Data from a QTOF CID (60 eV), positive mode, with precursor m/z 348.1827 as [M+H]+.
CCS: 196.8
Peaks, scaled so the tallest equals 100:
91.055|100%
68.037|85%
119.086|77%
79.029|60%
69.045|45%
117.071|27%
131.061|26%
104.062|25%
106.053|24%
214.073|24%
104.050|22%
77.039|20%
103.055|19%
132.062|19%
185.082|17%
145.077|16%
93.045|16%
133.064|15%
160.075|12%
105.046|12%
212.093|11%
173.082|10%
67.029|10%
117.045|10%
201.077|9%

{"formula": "C20H21N5O", "smiles": "n1ccn(-c2ccc(C(=O)N(Cc3ccc(CC)cc3)C3CC3)nn2)c1"}
